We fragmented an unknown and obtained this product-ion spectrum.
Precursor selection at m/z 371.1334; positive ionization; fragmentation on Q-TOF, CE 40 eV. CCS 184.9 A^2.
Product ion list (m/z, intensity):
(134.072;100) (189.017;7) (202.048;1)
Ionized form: [M+H]+. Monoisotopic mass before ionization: 370.1253. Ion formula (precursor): C16H18F3N4O3+. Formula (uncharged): C16H17F3N4O3. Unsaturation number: 9. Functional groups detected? amide, methoxy, benzene ring, aryl fluoride. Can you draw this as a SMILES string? FC(F)Oc1ccc(F)c(C(=O)NC2CCc3nc(COC)nn3C2)c1. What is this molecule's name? 5-(difluoromethoxy)-2-fluoro-N-[2-(methoxymethyl)-5H,6H,7H,8H-[1,2,4]triazolo[1,5-a]pyridin-6-yl]benzamide.
